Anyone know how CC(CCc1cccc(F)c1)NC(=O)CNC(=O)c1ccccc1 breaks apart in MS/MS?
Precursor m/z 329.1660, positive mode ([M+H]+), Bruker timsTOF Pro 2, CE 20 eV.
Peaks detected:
strong (>30%): 162.055 [C9H8NO2+] 168.119 [C10H15FN+]
medium (5-30%): 105.034 [C7H5O+] 109.045 [C7H6F+] 134.060 [C8H8NO+] 151.092 [C10H12F+]
weak (<5%): 311.154 [C19H20FN2O+] 329.165 [C19H22FN2O2+]
Ion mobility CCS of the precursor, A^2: 173.4
